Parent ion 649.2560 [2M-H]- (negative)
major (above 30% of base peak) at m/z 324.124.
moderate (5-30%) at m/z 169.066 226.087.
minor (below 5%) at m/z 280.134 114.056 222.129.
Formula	C19H19NO4
Name	1-(2-{[1,1'-biphenyl]-2-yloxy}acetyl)pyrrolidine-3-carboxylic acid
Smiles	N1(C(=O)COc2ccccc2-c2ccccc2)CCC(C(=O)O)C1
Instrument	Bruker timsTOF Pro 2
Collision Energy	40 eV
Ccs	249.4
